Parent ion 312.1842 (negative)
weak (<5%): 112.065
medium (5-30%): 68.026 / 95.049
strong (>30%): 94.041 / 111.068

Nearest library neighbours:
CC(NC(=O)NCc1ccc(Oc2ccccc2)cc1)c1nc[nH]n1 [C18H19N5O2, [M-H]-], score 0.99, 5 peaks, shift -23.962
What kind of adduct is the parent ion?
[M-H]-
Formula:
C17H23N5O
Which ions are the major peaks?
111.068 C4H7N4-, 94.041 C4H4N3-, 68.026 C2H2N3-
What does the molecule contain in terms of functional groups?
urea; benzene ring
Proposed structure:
CC(NC(=O)NC(c1ccccc1)C1CCCC1)c1nc[nH]n1
MS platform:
Bruker timsTOF Pro 2
CE:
60 eV
Collision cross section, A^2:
177.7
